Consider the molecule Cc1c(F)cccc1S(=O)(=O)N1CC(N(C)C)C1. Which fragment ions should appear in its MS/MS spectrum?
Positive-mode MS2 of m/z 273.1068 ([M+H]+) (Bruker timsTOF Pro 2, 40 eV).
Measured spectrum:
72.0810  3, 83.0293  7, 84.0811  5, 109.0456  100, 173.0070  2
